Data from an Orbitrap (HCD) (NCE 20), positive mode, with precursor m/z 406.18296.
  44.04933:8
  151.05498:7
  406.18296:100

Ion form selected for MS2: [M+H]+
What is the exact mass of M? 405.1752
Molecular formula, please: C22H25F2NO4
Which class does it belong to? Organoheterocyclic compounds > Benzopyrans > 1-benzopyrans
Functional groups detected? alcohol, secondary amine, benzene ring, aryl fluoride
SMILES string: OC(CNCC(O)C1CCc2cc(F)ccc2O1)C1CCc2cc(F)ccc2O1
Which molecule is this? Levonebivolol
